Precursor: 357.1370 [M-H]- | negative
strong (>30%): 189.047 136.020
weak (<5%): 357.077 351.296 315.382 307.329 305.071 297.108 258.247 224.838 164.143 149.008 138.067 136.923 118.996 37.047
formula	C18H19FN4O3
fragments	189.047 C10H6FN2O-
groups	amide; benzene ring; aryl fluoride
smiles	Fc1ccc(-n2nc(C(=O)NC3(C(N)=O)CCCCC3)ccc2=O)cc1
instrument	Bruker timsTOF Pro 2
collision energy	40 eV
ccs	190.7
